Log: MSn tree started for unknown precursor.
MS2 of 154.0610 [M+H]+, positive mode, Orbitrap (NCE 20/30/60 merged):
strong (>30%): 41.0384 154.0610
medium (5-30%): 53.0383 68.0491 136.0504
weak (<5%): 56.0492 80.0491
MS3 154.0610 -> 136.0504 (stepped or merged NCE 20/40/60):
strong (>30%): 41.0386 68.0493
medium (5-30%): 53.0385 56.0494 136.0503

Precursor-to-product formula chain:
C6H8N3O2+ -(H2O)-> C6H6N3O+
{"formula": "C6H7N3O2", "smiles": "C(C=C)n1cc(C(=O)O)nn1"}
